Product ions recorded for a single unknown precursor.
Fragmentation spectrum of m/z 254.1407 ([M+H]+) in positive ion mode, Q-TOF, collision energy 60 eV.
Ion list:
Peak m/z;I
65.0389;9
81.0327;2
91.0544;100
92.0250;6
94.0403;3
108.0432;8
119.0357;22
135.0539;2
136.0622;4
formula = C14H15N5
smiles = c1ccc(CCCNc2ncnc3[nH]cnc23)cc1
name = N-(3-phenylpropyl)-9H-purin-6-amine
